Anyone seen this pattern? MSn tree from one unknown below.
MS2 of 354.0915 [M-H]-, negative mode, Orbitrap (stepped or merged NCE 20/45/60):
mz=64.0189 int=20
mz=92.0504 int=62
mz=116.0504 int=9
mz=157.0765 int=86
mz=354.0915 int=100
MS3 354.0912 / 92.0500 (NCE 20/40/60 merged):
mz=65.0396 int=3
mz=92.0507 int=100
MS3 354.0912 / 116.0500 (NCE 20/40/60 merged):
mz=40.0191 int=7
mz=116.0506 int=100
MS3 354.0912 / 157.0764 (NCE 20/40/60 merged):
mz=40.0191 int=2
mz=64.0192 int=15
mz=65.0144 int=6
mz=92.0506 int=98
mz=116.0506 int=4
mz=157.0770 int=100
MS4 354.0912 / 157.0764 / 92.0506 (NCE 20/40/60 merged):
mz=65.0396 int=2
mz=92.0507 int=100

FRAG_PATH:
C18H16N3O3S-, minus C8H7NO3S gives C10H9N2-
FORMULA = C18H17N3O3S
SMILES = Cc1ccc(S(=O)(=O)NC(=O)c2cc(C)n(-c3ccccc3)n2)cc1
